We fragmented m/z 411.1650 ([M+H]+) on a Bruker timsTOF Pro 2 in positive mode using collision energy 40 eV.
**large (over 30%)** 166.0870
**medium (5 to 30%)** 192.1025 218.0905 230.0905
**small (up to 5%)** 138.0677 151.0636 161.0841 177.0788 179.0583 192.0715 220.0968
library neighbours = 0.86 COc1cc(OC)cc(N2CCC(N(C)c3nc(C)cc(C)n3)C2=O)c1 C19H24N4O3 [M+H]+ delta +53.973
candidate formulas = C15H27ClN4O7 (+2.2 ppm), C19H21F3N4O3 (+2.8 ppm), C15H20F2N10S (+3.9 ppm); 160 CHNOPSFCl formulas within 10 ppm
formula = C19H21F3N4O3
smiles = COc1cc(OC)cc(N2CCC(N(C)c3nc(C)cc(C(F)(F)F)n3)C2=O)c1
